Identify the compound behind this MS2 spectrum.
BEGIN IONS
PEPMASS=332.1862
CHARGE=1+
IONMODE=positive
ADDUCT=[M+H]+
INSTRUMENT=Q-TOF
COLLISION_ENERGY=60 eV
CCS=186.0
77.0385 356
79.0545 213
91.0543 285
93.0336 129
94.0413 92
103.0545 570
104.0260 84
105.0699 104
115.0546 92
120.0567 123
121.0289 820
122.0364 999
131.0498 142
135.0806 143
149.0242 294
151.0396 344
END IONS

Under [M+H]+, neutral M equals 332.1862 - 1.0073 = 331.1789 Da.
Of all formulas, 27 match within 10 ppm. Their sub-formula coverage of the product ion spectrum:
C12H25N7O2S -0.4 ppm, 95%
C19H25NO4 +1.7 ppm, 100%
C13H26N5O3P +4.8 ppm, 89%
C12H22FN7O3 +6.4 ppm, 89%
Top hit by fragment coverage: C19H25NO4 [+1.7 ppm, RDBE 8]
Assign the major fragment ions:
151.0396 C8H7O3+, loss of C11H19NO
149.0242 C8H5O3+, loss of C11H21NO
135.0806 C9H11O+, loss of C10H15NO3
122.0364 C7H6O2+, loss of C12H20NO2
121.0289 C7H5O2+, loss of C12H21NO2
103.0545 C8H7+, loss of C11H19NO4
91.0543 C7H7+, loss of C12H19NO4
79.0545 C6H7+, loss of C13H19NO4
77.0385 C6H5+, loss of C13H21NO4; phenyl
Explained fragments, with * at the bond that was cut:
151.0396 *Oc1ccc(C(*)=O)cc1OC
149.0242 *Oc1ccc(C(*)=O)cc1OC
135.0806 *c1ccc(OCC=C)c(*)c1
122.0364 *Oc1ccc(*)cc1OC
The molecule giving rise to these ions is C=CCOc1ccc(C(=O)N2CCOC(C3CCC3)C2)cc1OC (C19H25NO4).
